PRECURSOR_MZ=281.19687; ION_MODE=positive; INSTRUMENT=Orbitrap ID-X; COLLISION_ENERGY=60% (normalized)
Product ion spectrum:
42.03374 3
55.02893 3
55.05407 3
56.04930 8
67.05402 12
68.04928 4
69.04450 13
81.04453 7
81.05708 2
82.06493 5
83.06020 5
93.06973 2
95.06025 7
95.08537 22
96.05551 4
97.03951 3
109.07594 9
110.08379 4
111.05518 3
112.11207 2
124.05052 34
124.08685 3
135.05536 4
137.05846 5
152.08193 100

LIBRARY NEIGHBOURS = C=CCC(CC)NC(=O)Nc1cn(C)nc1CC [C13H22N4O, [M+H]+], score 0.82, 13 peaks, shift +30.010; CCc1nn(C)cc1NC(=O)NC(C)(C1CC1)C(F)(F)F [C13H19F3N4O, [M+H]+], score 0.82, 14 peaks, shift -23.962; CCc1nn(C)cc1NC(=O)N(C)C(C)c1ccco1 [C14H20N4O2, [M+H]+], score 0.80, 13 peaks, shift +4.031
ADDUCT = [M+H]+
FORMULA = C14H24N4O2
PRECURSOR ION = C14H25N4O2+
SMILES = CCc1nn(C)cc1NC(=O)NCC1(O)CCCCC1
